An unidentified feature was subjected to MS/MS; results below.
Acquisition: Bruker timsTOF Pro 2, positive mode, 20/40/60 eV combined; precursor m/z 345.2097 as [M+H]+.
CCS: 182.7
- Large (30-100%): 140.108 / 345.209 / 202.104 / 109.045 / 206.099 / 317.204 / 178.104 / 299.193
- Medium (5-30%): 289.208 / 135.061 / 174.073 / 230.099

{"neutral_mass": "344.2012", "precursor_ion": "C19H26FN4O+", "fragments": "206.099 C12H13FNO+; 178.104 C11H13FN+; 109.045 C7H6F+", "diagnostic_ions": "109.045 = fluorobenzyl", "formula": "C19H25FN4O", "groups": "amide; benzene ring; pyrrolidine; aryl fluoride", "name": "4-{2-[(4-fluorophenyl)methyl]pyrrolidine-1-carbonyl}-1-(3-methylbutyl)-1H-1,2,3-triazole", "smiles": "CC(C)CCn1cc(C(=O)N2CCCC2Cc2ccc(F)cc2)nn1"}
